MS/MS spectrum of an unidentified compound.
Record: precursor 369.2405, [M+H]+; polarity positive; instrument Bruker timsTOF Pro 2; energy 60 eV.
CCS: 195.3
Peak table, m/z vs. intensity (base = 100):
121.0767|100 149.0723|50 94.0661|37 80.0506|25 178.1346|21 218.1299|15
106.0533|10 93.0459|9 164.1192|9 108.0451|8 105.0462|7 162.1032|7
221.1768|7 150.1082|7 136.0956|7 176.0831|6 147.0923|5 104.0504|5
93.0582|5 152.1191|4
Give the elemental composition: C20H28N6O
Structural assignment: Cc1cc(N2CCN(C(=O)c3cn(C)nc3C3CC3)CC2)nc(C(C)C)n1
